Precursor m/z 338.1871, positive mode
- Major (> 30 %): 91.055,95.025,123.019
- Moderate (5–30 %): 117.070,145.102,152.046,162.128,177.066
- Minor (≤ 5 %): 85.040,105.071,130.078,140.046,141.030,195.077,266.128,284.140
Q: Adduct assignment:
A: [M+H]+
Q: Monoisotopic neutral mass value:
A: 337.1790
Q: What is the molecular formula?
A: C20H23N3O2
Q: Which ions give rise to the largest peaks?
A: 177.066 C9H9N2O2+; 162.128 C11H16N+; 152.046 C6H6N3O2+; 145.102 C11H13+; 123.019 C5H3N2O2+; 117.070 C9H9+; 95.025 C4H3N2O+; 91.055 C7H7+
Q: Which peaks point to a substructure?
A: 91.055 = benzyl/tropylium
Q: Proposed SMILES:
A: O=C(c1cnc(OCC2CC2)cn1)N1CCCC1Cc1ccccc1
Q: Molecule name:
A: 2-(2-benzylpyrrolidine-1-carbonyl)-5-(cyclopropylmethoxy)pyrazine
Q: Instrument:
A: Bruker timsTOF Pro 2
Q: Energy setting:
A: 40 eV
Q: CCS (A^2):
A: 183.3
